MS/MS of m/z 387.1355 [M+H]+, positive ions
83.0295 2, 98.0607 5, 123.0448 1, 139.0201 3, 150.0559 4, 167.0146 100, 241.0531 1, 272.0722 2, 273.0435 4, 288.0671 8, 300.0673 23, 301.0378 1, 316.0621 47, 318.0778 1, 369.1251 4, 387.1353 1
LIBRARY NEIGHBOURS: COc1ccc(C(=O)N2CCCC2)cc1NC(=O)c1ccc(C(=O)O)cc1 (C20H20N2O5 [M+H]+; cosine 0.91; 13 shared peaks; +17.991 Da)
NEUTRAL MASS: 386.1278
FORMULA: C20H19FN2O5
PRECURSOR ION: C20H20FN2O5+
FRAGMENTS: 316.0621 C16H11FNO5+; 300.0673 C16H11FNO4+; 167.0146 C8H4FO3+
SMILES: OC(=O)c1ccc(C(=O)Nc2cc(C(=O)N3CCCC3)ccc2OC)c(F)c1
INSTRUMENT: Bruker timsTOF Pro 2
COLLISION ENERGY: 40 eV
CCS: 196.7
